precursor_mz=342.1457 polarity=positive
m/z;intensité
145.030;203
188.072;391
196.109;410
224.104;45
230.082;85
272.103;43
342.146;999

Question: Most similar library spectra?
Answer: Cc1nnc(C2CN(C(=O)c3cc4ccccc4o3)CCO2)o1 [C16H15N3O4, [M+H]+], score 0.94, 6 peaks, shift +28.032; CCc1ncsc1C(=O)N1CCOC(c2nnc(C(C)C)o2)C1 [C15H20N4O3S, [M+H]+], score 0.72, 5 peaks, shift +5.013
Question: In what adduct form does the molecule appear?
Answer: [M+H]+
Question: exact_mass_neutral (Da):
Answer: 341.1376
Question: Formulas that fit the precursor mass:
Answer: C18H19N3O4 (+2.5 ppm), C14H25ClFNO5 (-6.2 ppm), C11H21F6N3S (+7.0 ppm), C15H29ClFNS2 (-8.7 ppm), C8H20ClF4N7O (+8.9 ppm); 55 CHNOPSFCl formulas within 10 ppm
Question: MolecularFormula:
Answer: C18H19N3O4
Question: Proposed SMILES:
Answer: CC(C)c1nnc(C2CN(C(=O)c3cc4ccccc4o3)CCO2)o1
Question: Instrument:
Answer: Bruker timsTOF Pro 2
Question: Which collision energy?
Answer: 20 eV
Question: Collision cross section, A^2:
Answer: 182.1
